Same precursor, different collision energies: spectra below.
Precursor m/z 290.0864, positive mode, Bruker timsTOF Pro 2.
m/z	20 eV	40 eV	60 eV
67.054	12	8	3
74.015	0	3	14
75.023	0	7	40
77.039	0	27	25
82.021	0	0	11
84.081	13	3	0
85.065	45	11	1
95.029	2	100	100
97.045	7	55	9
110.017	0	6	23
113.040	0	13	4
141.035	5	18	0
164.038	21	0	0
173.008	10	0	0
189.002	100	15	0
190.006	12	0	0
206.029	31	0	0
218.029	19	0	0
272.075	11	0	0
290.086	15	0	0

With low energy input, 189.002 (C7H6FO3S+) is the prominent product ion; with high energy input, 95.029 (C6H4F+) is.
1. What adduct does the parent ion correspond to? [M+H]+
2. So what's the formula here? C12H16FNO4S
3. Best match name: 5-fluoro-2-methoxy-N-[(oxolan-2-yl)methyl]benzene-1-sulfonamide
4. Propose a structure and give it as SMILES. COc1ccc(F)cc1S(=O)(=O)NCC1CCCO1
